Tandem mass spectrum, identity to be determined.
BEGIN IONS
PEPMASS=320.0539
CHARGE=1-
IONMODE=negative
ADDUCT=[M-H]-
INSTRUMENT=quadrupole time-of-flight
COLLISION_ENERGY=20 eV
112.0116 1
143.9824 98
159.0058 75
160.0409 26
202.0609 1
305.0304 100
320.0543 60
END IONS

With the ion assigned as [M-H]-, the free molecule has mass 320.0539 + 1.0073 = 321.0612.
A 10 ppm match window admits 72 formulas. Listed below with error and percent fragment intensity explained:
C11H16NO8P -0.6 ppm, 100%
C10H12FN3O8 +1.0 ppm, 100%
C14H15N3O2S2 +1.9 ppm, 100%
C9H7F4N7O2 +4.5 ppm, 100%
C13H11N3O7 +4.6 ppm, 100%
Tied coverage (C14H15N3O2S2 / C13H11N3O7). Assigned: C14H15N3O2S2 | +1.9 ppm | RDBE 9
Top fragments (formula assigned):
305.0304 C13H11N3O2S2-, loss of a methyl radical (CH3)
160.0409 C9H6NO2-, loss of C5H8N2S2
159.0058 C5H7N2S2-, loss of C9H7NO2
143.9824 C4H4N2S2-, loss of C10H10NO2
Candidate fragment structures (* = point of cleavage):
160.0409 *C(=O)CNC(=O)c1ccccc1
159.0058 *Nc1nc(C)c(SC)s1
This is N-[4-methyl-5-(methylsulfanyl)-1,3-thiazol-2-yl]-2-(phenylformamido)acetamide (C14H15N3O2S2): CSc1sc(NC(=O)CNC(=O)c2ccccc2)nc1C
